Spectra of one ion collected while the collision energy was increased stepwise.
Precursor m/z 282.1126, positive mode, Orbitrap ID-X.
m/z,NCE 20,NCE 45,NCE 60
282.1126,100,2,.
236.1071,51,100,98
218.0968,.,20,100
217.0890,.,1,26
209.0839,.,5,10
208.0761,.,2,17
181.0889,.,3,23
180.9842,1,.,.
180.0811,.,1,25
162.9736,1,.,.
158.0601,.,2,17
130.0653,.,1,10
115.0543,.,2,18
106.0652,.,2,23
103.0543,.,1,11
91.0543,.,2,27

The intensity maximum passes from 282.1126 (C17H16NO3+) at low energy to 218.0968 (C16H12N+) at high energy.
1. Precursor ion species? [M+H]+
2. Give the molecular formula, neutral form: C17H15NO3
3. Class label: Phenylpropanoic acids
4. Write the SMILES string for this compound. CC(C(=O)O)c1ccc(N2Cc3ccccc3C2=O)cc1
5. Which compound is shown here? indoprofen
